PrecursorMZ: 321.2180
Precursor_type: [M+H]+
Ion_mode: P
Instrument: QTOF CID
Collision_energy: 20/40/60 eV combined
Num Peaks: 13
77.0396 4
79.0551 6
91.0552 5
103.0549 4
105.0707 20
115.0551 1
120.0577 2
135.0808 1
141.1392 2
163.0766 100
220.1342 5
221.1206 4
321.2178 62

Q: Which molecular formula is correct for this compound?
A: C18H28N2O3
Q: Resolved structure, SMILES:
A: COc1c(C)cc(C(=O)N2CCCN(C(C)CO)CC2)cc1C
Q: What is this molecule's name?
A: 2-[4-(4-methoxy-3,5-dimethylbenzoyl)-1,4-diazepan-1-yl]propan-1-ol
